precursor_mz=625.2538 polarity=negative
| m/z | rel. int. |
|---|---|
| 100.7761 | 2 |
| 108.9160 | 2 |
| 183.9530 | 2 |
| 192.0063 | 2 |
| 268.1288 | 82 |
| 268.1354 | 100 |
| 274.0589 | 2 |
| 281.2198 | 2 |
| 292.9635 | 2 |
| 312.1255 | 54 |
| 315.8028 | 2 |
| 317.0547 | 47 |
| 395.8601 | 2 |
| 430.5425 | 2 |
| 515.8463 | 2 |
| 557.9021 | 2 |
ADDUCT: [2M-H]-
FORMULA: C18H19NO4
PRECURSOR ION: C36H37N2O8-
FRAGMENTS: 312.1255 C18H18NO4-, 268.1354 C17H18NO2-
SMILES: O=C(O)c1coc(C(=O)N2CCCC2CCc2ccccc2)c1
INSTRUMENT: Bruker timsTOF Pro 2
COLLISION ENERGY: stepped 20/40/60 eV
CCS: 252.9
